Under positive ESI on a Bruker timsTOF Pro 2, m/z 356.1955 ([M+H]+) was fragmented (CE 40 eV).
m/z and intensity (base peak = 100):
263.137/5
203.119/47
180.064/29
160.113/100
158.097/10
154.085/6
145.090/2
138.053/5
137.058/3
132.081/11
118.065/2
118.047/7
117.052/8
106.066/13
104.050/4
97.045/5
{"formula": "C18H24F3N3O", "name": "N-(1-phenylpiperidin-4-yl)-4-(trifluoromethyl)piperidine-1-carboxamide", "smiles": "O=C(NC1CCN(c2ccccc2)CC1)N1CCC(C(F)(F)F)CC1"}
